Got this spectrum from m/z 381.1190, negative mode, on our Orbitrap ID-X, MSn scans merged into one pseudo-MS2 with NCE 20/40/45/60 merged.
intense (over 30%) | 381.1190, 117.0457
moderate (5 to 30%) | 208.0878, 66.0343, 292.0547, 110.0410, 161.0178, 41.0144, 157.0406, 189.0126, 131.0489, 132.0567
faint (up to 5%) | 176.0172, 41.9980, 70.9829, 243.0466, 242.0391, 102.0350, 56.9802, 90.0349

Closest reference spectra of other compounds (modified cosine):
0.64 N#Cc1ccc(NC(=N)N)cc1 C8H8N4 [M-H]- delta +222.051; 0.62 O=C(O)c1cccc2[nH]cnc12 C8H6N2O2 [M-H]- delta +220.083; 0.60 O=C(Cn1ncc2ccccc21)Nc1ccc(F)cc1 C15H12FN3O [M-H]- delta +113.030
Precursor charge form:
[M-H]-
Exact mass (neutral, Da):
382.1264
Elemental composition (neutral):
C20H19FN4OS
Assign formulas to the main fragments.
161.0178 C8H5N2S-; 157.0406 C9H5N2O-; 110.0410 C6H5FN-; 66.0343 C4H4N-; 41.9980 CNO-
Rings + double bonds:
13
Substructures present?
amide, aniline nitrogen, benzene ring, piperazine, thiazole, aryl fluoride
Candidate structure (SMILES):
O=C(c1csc(Nc2ccccc2)n1)N1CCN(c2ccccc2F)CC1
